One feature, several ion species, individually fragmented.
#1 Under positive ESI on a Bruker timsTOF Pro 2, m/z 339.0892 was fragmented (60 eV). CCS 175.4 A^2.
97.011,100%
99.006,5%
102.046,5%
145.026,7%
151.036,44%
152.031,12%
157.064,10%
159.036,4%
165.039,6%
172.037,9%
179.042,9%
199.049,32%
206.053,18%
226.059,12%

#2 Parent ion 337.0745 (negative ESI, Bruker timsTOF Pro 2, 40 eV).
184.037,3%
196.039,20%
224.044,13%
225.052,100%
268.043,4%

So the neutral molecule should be 338.0819 from 339.0892 as [M+H]+; 338.0818 from 337.0745 as [M-H]-.
Formula	C15H13F3N4S
Fragments	from the [M-H]- precursor, 268.043 C13H9F3NS-, 224.044 C10H5F3N3-
Smiles	c1cc(CNC(c2cccc(C(F)(F)F)c2)c2nnc[nH]2)cs1
